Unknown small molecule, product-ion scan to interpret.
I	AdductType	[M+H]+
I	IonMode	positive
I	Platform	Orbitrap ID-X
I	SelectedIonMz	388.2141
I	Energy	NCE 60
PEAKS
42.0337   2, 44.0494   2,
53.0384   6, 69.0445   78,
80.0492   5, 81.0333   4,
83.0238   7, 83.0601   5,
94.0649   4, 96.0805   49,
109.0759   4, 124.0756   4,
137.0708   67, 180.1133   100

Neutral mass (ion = [M+H]+): 388.2141 - 1.0073 = 387.2068 Da.
For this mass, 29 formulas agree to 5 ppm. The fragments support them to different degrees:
C20H26FN5O2 -0.6 ppm, 100%
C21H30N3O2P -1.9 ppm, 100%
C23H25N5O +2.4 ppm, 100%
Coverage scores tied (C20H26FN5O2, C23H25N5O); formula set to C20H26FN5O2 (-0.6 ppm, RDBE 10).
How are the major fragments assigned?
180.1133 C9H14N3O+, loss of C11H13FN2O
137.0708 C7H9N2O+, loss of C13H18FN3O
124.0756 C7H10NO+, loss of C13H17FN4O
96.0805 C6H10N+, loss of C14H17FN4O2
83.0601 C4H7N2+, loss of C16H20FN3O2
83.0238 C3H3N2O+, loss of C17H24FN3O
80.0492 C5H6N+, loss of C15H21FN4O2
69.0445 C3H5N2+, loss of C17H22FN3O2
53.0384 C4H5+, loss of C16H22FN5O2
Substructures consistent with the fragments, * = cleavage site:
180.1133 *CN1CCC(c2nc(C)no2)CC1
124.0756 *C(=O)CN1CCC(*)CC1
96.0805 *CN1CCC(*)CC1
83.0601 *N1CCN(*)CC1
Solution: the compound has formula C20H26FN5O2 and SMILES Cc1noc(C2CCN(CC(=O)N3CCN(c4ccccc4F)CC3)CC2)n1.
